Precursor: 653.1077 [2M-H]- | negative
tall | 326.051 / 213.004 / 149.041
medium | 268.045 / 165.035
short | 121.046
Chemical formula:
C14H14FNO5S
Determine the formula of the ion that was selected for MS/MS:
C28H27F2N2O10S2-
Fragment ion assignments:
326.051 C14H13FNO5S-, 268.045 C12H11FNO3S-, 149.041 C9H6FO-
functional_groups:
carboxylic acid, sulfonamide, benzene ring, furan, aryl fluoride
Structure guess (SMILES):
O=S(=O)(c1oc2ccc(F)cc2c1C)N(CC=C)CC(=O)O
Instrument:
Bruker timsTOF Pro 2
Collision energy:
stepped 20/40/60 eV
Collision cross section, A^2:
228.7
